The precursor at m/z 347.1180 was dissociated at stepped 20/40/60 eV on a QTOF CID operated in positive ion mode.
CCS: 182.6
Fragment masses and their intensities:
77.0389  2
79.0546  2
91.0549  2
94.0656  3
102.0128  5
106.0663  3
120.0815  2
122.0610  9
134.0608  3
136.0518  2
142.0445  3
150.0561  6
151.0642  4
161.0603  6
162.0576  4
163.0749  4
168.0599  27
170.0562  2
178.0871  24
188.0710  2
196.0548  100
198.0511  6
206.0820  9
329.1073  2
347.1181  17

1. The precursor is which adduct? [M+H]+
2. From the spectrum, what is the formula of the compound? C16H18N4O3S
3. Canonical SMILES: CC(Sc1nncn1C1CC1)C(=O)Nc1ccc2c(c1)OCCO2
